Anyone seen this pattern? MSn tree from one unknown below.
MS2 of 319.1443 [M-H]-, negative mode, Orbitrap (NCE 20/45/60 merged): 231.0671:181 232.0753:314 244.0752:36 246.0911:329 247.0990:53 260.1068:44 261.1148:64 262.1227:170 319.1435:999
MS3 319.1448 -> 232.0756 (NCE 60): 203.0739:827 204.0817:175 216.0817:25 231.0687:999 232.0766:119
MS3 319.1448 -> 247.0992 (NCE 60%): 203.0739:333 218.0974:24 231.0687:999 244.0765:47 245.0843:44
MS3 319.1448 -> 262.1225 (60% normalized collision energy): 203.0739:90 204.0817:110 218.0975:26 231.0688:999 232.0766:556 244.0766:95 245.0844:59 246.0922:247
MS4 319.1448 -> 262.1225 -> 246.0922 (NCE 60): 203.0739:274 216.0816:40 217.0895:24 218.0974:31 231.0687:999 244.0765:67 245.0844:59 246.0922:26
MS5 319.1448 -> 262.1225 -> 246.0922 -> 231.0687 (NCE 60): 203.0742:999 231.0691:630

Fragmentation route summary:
C20H19N2O2- -(C4H9NO)-> C16H10NO-
C20H19N2O2- -(C3H6NO)-> C17H13NO-
C20H19N2O2- -(C2H3NO)-> C18H16NO- -(CH4)-> C17H12NO- -(CH3)-> C16H9NO-
Formula: C20H20N2O2
Suggested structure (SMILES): c1(OC)cccc(-c2[nH]c3ccccc3c2C2CCC(=O)N2C)c1
